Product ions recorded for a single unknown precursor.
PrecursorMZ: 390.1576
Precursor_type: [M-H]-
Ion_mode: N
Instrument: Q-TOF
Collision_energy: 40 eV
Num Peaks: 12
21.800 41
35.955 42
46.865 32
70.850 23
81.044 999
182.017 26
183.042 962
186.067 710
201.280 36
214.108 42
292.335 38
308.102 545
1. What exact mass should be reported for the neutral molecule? 391.1644
2. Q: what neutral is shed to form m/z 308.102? C4H6N2
3. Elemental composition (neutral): C21H21N5O3
4. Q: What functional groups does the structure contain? amide, benzene ring, pyrazole
5. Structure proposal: CCC(=O)Nc1cccc(C(=O)Nc2cc(C(N)=O)ccc2-n2cc(C)cn2)c1
